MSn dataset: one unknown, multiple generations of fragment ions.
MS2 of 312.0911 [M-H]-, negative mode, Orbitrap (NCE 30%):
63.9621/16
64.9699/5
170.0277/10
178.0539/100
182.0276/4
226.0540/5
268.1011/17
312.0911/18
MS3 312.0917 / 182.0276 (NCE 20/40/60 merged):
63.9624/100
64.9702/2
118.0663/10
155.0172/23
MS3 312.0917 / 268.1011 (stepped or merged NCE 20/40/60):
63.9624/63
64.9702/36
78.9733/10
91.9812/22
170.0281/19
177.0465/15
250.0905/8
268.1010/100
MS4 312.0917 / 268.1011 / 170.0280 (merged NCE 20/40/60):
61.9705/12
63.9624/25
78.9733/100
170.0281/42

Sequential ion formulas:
C14H18NO5S-, minus C6H10O3 gives C8H8NO2S-
C14H18NO5S-, minus CO2 gives C13H18NO3S-, minus C6H10O gives C7H8NO2S-
{"formula": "C14H19NO5S", "name": "4-[2-(oxolan-2-yl)ethylsulfamoylmethyl]benzoic acid", "smiles": "O=C(O)c1ccc(CS(=O)(=O)NCCC2CCCO2)cc1"}
